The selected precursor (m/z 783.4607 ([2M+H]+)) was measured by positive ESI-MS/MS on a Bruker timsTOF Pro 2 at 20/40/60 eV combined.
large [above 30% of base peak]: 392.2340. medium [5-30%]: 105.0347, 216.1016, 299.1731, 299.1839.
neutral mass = 391.2260
fragments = 392.2340 C24H30N3O2+, 216.1016 C13H14NO2+, 105.0347 C7H5O+
formula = C24H29N3O2
smiles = O=C(c1ccccc1)N1CCC(C(=O)N2CCCC(Nc3ccccc3)C2)CC1
